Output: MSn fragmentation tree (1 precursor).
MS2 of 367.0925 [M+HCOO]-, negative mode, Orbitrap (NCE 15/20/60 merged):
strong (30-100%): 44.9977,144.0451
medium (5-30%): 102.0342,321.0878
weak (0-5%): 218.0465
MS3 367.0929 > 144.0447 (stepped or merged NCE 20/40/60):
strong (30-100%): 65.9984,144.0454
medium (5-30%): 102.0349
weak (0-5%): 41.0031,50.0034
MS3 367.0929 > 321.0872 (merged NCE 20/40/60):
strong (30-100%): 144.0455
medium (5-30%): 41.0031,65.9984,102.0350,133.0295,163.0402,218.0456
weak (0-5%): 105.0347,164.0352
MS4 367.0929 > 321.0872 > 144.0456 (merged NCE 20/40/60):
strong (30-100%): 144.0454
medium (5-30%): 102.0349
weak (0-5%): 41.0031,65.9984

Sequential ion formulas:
C19H15N2O6- -(C10H9NO5)-> C9H6NO-
C19H15N2O6- -(CH2O2)-> C18H13N2O4- -(C9H7NO3)-> C9H6NO-
Q: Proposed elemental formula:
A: C18H14N2O4
Q: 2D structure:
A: O=C(NCc1cc(-c2ccccc2)on1)c1ccc2c(c1)OCO2
